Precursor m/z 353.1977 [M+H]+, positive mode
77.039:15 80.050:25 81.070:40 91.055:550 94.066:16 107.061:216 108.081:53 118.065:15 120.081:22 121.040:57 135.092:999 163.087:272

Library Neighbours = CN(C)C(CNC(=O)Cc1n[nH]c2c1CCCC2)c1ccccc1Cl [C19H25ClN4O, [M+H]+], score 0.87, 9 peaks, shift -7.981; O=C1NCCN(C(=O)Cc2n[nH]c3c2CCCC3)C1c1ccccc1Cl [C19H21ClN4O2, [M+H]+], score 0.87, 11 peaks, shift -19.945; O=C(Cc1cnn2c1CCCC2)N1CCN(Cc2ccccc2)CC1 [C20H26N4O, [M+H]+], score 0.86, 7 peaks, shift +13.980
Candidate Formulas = C17H33FO2S2 (-0.5 ppm), C20H24N4O2 (+1.4 ppm), C12H25F5N4O2 (+1.9 ppm), C18H23F3N4 (+8.4 ppm), C8H21F5N10 (+9.5 ppm); 40 CHNOPSFCl formulas within 10 ppm
Formula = C20H24N4O2
Smiles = O=C(Cc1n[nH]c2c1CCCC2)NC1CCN(Cc2ccccc2)C1=O
Instrument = Bruker timsTOF Pro 2
Collision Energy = 60 eV
Ccs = 190.1
